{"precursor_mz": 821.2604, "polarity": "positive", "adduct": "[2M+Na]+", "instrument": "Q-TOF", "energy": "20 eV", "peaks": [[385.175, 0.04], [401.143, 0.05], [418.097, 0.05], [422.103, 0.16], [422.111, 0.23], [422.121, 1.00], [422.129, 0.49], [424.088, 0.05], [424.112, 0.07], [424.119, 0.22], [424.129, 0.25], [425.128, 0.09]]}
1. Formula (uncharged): C21H22ClN3O3
